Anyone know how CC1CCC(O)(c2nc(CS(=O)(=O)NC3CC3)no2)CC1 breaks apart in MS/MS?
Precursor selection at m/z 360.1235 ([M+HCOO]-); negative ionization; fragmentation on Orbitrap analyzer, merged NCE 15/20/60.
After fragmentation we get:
+++, above 30% of base peak: 159.0231 [C5H7N2O2S-], 250.1559. ++, 5-30%: 41.9981, 44.9978, 63.9619 [O2S-], 102.9729 [C2HNO2S-], 103.9808 [C2H2NO2S-], 314.1184 [C13H20N3O4S-]. +, below 5%: 41.0140 [CHN2-], 110.0354, 180.1025 [C10H14NO2-].
